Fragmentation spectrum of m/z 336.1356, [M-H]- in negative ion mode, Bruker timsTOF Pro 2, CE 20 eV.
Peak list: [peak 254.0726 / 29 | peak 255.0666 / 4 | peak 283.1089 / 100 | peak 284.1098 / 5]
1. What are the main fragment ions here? 283.1089 C16H15N2O3-
2. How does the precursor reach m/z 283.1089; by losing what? C3H3N
3. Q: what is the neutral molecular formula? C19H19N3O3
4. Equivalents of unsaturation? 12
5. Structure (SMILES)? c1(CN(CCC#N)C(=O)c2cc3ccc(OCC)cc3[nH]2)ccco1
